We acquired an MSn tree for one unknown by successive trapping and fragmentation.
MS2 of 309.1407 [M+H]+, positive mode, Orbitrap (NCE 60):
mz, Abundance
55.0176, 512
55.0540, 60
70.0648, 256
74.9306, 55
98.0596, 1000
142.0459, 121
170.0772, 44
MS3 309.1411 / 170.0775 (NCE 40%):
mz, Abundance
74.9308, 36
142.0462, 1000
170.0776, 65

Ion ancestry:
C16H19F2N2O2+, minus C7H9NO2 gives C9H10F2N+
1. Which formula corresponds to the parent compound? C16H18F2N2O2
2. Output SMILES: O=C1CCCC(CC(=O)N2CCCc3cc(F)c(F)cc32)N1
